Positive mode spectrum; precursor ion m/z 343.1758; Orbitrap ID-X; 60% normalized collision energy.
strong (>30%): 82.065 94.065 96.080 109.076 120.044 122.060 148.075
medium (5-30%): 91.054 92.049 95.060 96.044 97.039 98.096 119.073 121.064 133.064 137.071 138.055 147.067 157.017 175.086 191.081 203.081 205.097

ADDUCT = [M+H]+
FORMULA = C18H22N4O3
GROUPS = amide; benzene ring
SMILES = CCC(=NNC(=O)Cc1cccn1C)c1ccc(OCC(N)=O)cc1
